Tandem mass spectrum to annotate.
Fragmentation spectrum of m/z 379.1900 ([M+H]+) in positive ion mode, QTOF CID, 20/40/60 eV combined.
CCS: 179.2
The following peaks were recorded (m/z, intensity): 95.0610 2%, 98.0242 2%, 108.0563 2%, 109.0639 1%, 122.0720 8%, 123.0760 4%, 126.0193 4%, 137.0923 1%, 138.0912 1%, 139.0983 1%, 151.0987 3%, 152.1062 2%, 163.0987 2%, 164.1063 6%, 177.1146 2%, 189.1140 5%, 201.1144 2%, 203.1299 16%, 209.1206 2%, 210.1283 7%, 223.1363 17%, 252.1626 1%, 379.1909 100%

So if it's [M+H]+, the molecule itself is 379.1900 - 1.0073 = 378.1827 Da.
Accurate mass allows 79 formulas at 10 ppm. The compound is C17H23FN6O3 (+3.1 ppm, 9 rings plus double bonds).
Taking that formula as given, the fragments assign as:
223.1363 C11H16FN4+, loss of C6H8N2O3
189.1140 C10H13N4+, loss of C7H11FN2O3
126.0193 C5H4NO3+, loss of C12H20FN5
For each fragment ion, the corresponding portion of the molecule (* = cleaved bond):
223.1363 *CC1CC(F)CN1c1ccnc(N(C)C)n1
189.1140 *C1CC(*)N(c2ccnc(N(C)C)n2)C1
126.0193 *C(=O)c1cc(OC)no1
In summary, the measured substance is c1(C(=O)N(C)CC2CC(F)CN2c2ccnc(N(C)C)n2)cc(OC)no1, of composition C17H23FN6O3.
